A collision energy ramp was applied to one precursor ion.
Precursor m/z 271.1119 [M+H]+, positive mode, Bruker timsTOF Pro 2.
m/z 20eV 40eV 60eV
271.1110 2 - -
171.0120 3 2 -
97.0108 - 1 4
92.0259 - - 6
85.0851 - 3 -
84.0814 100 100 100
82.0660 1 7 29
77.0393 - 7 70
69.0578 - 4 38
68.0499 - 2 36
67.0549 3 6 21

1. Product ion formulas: 84.0814 C5H10N+; 82.0660 C5H8N+; 77.0393 C6H5+; 69.0578 C4H7N+; 68.0499 C4H6N+; 67.0549 C5H7+
2. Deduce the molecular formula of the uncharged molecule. C12H18N2O3S
3. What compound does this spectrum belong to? N-(2-amino-1-cyclopropylethyl)-2-methoxybenzene-1-sulfonamide
4. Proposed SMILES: COc1ccccc1S(=O)(=O)NC(CN)C1CC1
